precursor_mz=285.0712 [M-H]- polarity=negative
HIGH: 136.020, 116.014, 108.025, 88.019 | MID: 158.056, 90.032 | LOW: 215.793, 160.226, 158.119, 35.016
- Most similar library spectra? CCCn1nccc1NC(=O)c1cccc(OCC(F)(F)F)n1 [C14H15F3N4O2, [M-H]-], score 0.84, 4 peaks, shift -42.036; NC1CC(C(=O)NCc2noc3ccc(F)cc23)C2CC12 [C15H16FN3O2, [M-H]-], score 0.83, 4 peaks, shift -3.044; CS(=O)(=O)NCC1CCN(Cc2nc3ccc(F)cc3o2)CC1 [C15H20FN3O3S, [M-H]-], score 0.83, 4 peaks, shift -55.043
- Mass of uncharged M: 286.0787
- Formula: C12H15FN2O3S
- What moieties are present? amide; sulfonamide; benzene ring; aryl fluoride
- Give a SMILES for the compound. CN(C)S(=O)(=O)c1cc(NC(=O)C2CC2)ccc1F
- Instrument: Bruker timsTOF Pro 2
- Energy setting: 60 eV
